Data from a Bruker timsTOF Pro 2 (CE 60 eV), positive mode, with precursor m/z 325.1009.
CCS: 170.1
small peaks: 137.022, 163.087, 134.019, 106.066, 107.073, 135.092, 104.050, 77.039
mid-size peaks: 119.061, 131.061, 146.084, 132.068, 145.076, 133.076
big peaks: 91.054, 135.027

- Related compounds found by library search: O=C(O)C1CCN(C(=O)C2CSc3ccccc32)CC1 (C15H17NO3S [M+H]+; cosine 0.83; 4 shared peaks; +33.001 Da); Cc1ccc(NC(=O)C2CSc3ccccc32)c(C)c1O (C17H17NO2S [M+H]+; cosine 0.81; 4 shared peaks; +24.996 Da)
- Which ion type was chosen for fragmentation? [M+H]+
- What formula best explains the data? C18H16N2O2S
- Chemical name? 4-(2,3-dihydro-1-benzothiophene-3-carbonyl)-1-methyl-1,2,3,4-tetrahydroquinoxalin-2-one
- Please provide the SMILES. CN1C(=O)CN(C(=O)C2CSc3ccccc32)c2ccccc21
